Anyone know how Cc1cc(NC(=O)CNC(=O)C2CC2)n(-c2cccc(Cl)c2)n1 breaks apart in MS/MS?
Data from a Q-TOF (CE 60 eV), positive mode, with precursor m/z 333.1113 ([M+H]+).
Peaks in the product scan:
strong (>30%): 132.069
medium (5-30%): 104.050 105.058 126.011 130.066 131.061 140.027 145.077 156.069 164.027 166.030 167.038 168.036 184.088 208.064
weak (<5%): 99.001 117.058 127.019 150.011 191.038
